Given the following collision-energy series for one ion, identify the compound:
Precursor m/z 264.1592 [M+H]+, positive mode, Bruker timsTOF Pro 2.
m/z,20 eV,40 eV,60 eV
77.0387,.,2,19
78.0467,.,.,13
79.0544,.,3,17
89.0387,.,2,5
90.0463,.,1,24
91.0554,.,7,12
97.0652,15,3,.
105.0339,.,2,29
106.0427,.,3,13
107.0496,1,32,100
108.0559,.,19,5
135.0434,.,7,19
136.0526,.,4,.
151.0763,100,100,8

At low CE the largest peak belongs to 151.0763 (C9H11O2+); by high CE, 107.0496 (C7H7O+) is largest.
Question: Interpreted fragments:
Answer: 151.0763 C9H11O2+; 135.0434 C8H7O2+; 108.0559 C7H8O+; 107.0496 C7H7O+; 106.0427 C7H6O+; 105.0339 C7H5O+; 97.0652 C6H9O+; 91.0554 C7H7+
Question: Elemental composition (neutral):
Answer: C15H21NO3
Question: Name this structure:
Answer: (1S)-N-[(3,4-dimethoxyphenyl)methyl]-2,2-dimethylcyclopropane-1-carboxamide
Question: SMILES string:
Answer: COc1ccc(CNC(=O)C2CC2(C)C)cc1OC
